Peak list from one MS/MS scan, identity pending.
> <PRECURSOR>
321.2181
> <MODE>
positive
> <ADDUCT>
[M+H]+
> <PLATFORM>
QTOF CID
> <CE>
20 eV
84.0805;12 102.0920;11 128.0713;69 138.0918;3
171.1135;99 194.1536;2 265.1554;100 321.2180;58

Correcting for [M+H]+, the parent compound comes out at 321.2181 - 1.0073 = 320.2108 Da.
Mass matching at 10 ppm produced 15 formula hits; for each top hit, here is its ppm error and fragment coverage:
C11H28N8OS +0.5 ppm, 77%
C18H28N2O3 +2.6 ppm, 100%
C12H29N6O2P +5.8 ppm, 100%
C11H25FN8O2 +7.4 ppm, 100%
Candidate C18H28N2O3 preferred (+2.6 ppm, RDBE 6); candidates such as C12H29N6O2P achieve the same coverage only with more heteroatom kinds.
Given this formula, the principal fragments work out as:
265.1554 C14H21N2O3+, loss of butene (C4H8)
171.1135 C8H15N2O2+, loss of C10H14O
128.0713 C6H10NO2+, loss of C12H19NO
102.0920 C5H12NO+, loss of C13H17NO2
84.0805 C5H10N+, loss of C13H19NO3; tetrahydropyridinium (piperidine type)
Suggested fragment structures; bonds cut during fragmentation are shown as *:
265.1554 *c1ccccc1OCCNC(=O)N1CCC(O)CC1
171.1135 *CCNC(=O)N1CCC(O)CC1
128.0713 *C(=O)N1CCC(O)CC1
102.0920 *N1CCC(O)CC1
Verdict: CC(C)(C)c1ccccc1OCCNC(=O)N1CCC(O)CC1 (formula C18H28N2O3).
